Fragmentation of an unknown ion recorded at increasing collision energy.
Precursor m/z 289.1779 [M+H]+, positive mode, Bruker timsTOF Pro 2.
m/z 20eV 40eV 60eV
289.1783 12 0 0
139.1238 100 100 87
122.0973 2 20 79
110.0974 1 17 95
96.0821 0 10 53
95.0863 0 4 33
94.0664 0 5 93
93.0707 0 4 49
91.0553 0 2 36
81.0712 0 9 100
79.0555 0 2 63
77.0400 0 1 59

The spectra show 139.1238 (C8H15N2+) as the strongest signal at low energy, with 81.0712 (C6H9+) taking its place at high energy.
{"fragments": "139.1238 C8H15N2+, 122.0973 C8H12N+, 110.0974 C7H12N+, 96.0821 C6H10N+, 95.0863 C7H11+, 94.0664 C6H8N+, 93.0707 C7H9+, 91.0553 C7H7+", "formula": "C14H20N6O", "smiles": "Cn1ccn2c(CN3CC(N)C4(CCC4)C3)nnc2c1=O"}
